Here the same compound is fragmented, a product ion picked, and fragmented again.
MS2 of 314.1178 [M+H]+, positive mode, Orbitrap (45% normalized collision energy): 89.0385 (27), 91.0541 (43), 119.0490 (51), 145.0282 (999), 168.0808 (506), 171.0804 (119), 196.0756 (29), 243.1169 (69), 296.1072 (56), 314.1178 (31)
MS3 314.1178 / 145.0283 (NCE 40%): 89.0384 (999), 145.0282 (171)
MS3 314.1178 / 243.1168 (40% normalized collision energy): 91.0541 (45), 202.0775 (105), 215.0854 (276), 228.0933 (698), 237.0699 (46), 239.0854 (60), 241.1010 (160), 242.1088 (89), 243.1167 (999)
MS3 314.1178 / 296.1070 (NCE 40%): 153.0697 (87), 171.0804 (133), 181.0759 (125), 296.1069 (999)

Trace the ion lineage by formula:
C21H16NO2+, minus C12H11N gives C9H5O2+
C21H16NO2+, minus H2O gives C21H14NO+
What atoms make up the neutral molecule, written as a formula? C21H15NO2
Assigned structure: c1cccc2cc(C(=O)Nc3ccc4c5c(cccc35)CC4)oc12
